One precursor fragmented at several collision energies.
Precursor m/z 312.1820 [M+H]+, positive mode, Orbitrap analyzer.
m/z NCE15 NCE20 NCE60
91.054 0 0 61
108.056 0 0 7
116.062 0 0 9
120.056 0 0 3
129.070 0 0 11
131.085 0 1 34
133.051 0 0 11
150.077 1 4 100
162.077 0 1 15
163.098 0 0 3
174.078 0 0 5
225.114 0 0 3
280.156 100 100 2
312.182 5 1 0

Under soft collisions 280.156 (C16H18N5+) leads; under hard collisions 150.077 (C6H8N5+) leads.
Fragments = 280.156 C16H18N5+, 162.077 C7H8N5+, 150.077 C6H8N5+, 133.051 C6H5N4+, 131.085 C10H11+, 129.070 C10H9+, 91.054 C7H7+
Formula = C17H21N5O
Smiles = N(CC(CC)(OC)c1ccccc1)c1ncnc2c1ncn2C
